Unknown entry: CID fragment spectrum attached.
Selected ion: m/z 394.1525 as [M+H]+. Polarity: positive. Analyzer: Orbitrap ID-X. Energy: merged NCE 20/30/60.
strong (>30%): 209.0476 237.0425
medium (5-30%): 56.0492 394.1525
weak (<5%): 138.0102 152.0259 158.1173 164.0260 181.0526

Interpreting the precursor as [M+H]+ gives M = 394.1525 - 1.0073, i.e. 393.1452 Da.
Accurate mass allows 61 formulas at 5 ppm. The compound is C19H24ClN3O4 (-0.8 ppm, 9 rings plus double bonds).
Taking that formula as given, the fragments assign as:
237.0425 C11H10ClN2O2+, loss of C8H15NO2
209.0476 C10H10ClN2O+, loss of C9H15NO3
56.0492 C3H6N+, loss of C16H19ClN2O4
Substructures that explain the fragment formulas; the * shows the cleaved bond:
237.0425 *C(=O)CN1CCN(c2cccc(Cl)c2)C1=O
209.0476 *CN1CCN(c2cccc(Cl)c2)C1=O
Annotation: CCOC(=O)C1CCCN(C(=O)CN2CCN(c3cccc(Cl)c3)C2=O)C1, C19H24ClN3O4
